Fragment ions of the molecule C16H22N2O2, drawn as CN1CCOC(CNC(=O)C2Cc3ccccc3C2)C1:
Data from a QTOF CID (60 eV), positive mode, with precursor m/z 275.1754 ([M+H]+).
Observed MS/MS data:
m/z	115.0549	117.0703	91.0547	114.0919	88.0758
INTENSITY	100.0	74.8	49.8	3.5	2.5
CCS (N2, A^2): 164.3
